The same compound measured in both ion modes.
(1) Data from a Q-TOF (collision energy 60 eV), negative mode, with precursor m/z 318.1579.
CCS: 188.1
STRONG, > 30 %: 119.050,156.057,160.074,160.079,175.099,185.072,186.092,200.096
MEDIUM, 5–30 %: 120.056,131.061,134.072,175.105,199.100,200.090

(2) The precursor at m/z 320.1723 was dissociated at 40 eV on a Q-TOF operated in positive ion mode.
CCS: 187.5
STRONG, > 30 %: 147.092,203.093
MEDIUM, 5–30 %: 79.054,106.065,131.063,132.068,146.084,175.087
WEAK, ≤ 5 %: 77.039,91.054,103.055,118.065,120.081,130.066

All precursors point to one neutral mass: 319.1652 from 318.1579 as [M-H]-; 319.1650 from 320.1723 as [M+H]+.
Q: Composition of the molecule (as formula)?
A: C15H21N5O3
Q: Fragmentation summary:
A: from the [M+H]+ precursor, 203.093 C10H11N4O+
Q: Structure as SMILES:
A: COC(=O)C(C)(C)NC(=O)c1cc(-c2c(C)nn(C)c2C)n[nH]1
